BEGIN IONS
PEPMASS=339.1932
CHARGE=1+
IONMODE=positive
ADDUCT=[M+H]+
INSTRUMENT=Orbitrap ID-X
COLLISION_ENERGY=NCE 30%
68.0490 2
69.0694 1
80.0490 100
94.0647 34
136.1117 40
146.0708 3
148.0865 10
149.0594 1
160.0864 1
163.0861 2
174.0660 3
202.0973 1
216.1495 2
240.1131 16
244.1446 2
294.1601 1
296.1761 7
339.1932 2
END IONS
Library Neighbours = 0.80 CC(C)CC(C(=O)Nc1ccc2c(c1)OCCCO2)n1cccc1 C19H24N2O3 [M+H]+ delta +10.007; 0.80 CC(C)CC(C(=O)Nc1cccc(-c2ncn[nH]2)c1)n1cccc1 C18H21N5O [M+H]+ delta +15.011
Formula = C18H22N6O
Fragments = 136.1117 C9H14N+; 94.0647 C6H8N+; 80.0490 C5H6N+
Groups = amide; benzene ring
Smiles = Cc1nnnn1-c1cccc(NC(=O)C(CC(C)C)n2cccc2)c1
